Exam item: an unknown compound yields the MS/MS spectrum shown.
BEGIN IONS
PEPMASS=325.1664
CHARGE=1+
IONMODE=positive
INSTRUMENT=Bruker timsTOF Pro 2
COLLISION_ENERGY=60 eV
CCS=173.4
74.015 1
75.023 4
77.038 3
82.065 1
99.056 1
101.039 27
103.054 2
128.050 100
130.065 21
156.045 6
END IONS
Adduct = [M+H]+
Neutral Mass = 324.1586
Precursor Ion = C18H21N4O2+
Fragments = 156.045 C10H6NO+, 130.065 C9H8N+, 128.050 C9H6N+, 77.038 C6H5+
Diagnostic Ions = 77.038 = phenyl
Formula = C18H20N4O2
Rdbe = 11
Groups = amide, urea, benzene ring, pyridine, piperidine
Smiles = O=C(c1ccnc2ccccc12)N1CCCC(N2CCNC2=O)C1
Name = 1-[1-(quinoline-4-carbonyl)piperidin-3-yl]imidazolidin-2-one
